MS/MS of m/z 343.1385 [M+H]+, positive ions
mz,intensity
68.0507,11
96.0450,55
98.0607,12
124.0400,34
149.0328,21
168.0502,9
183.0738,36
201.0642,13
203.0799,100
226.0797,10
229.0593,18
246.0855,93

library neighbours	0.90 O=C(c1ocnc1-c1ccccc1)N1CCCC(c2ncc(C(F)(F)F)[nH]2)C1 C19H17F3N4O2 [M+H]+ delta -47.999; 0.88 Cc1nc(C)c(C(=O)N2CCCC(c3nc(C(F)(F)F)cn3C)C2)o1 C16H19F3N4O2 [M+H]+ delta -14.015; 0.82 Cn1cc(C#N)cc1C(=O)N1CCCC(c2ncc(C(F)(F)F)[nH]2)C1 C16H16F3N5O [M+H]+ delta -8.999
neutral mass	342.1304
candidate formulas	C8H17F3N10S (+0.5 ppm), C15H17F3N4O2 (+2.5 ppm), C9H20ClFN8O3 (-5.5 ppm); 68 CHNOPSFCl formulas within 10 ppm
formula	C15H17F3N4O2
fragments	246.0855 C10H11F3N3O+; 229.0593 C10H8F3N2O+; 203.0799 C9H10F3N2+; 201.0642 C9H8F3N2+; 149.0328 C5H4F3N2+; 124.0400 C6H6NO2+; 98.0607 C5H8NO+; 68.0507 C4H6N+
groups	amide; piperidine; imidazole; trifluoromethyl
name	1-(2,4-dimethyl-1,3-oxazole-5-carbonyl)-3-[5-(trifluoromethyl)-1H-imidazol-2-yl]piperidine
smiles	Cc1nc(C)c(C(=O)N2CCCC(c3ncc(C(F)(F)F)[nH]3)C2)o1
instrument	Bruker timsTOF Pro 2
collision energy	40 eV
ccs	174.3
